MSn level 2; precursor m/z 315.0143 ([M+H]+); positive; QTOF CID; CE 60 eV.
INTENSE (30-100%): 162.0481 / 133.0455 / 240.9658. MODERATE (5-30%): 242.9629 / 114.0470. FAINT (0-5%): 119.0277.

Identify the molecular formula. C12H12BrFN2O2. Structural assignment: CN1C(=O)NC2CC1(C)Oc1c(F)cc(Br)cc12.
